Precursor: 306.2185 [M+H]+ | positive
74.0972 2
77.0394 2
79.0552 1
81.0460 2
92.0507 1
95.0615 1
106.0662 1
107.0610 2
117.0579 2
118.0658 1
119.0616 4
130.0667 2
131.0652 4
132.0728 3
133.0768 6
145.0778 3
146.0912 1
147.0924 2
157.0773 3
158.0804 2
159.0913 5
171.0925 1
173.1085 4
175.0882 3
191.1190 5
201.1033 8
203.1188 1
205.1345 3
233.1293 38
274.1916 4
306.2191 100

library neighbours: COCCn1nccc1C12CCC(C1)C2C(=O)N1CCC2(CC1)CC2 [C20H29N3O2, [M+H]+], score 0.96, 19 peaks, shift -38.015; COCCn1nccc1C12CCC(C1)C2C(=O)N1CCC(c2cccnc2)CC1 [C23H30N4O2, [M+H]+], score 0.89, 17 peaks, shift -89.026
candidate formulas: C14H28FN3O3 (-0.8 ppm), C15H32NO3P (-2.5 ppm), C17H27N3O2 (+2.9 ppm), C12H28ClN7 (+5.7 ppm), C10H24FN9O (+8.0 ppm); 9 CHNOPSFCl formulas within 10 ppm
formula: C17H27N3O2
fragments: 274.1916 C16H24N3O+, 233.1293 C13H17N2O2+, 201.1033 C12H13N2O+, 191.1190 C11H15N2O+, 173.1085 C11H13N2+, 159.0913 C10H11N2+, 133.0768 C8H9N2+, 119.0616 C7H7N2+
smiles: CCN(CC)C(=O)C1C2CCC1(c1ccnn1CCOC)C2
instrument: Bruker timsTOF Pro 2
collision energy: 20/40/60 eV combined
ccs: 172.9
